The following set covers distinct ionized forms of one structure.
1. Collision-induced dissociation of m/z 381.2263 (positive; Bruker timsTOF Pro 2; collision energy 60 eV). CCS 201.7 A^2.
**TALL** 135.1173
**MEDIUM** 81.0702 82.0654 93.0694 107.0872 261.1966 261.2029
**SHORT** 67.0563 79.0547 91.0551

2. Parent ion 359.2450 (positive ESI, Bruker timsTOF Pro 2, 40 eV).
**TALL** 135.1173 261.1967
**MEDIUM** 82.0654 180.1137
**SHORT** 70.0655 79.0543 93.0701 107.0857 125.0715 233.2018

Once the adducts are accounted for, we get 358.2371 from 381.2263 as [M+Na]+; 358.2377 from 359.2450 as [M+H]+.
{"formula": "C20H30N4O2", "fragments": "from the [M+Na]+ precursor, 261.1966 C16H25N2O+, 135.1173 C10H15+, 107.0872 C8H11+, 93.0694 C7H9+, 82.0654 C5H8N+", "smiles": "CCc1nc(C2CCCN2CC(=O)NC2C3CC4CC(C3)CC2C4)no1"}
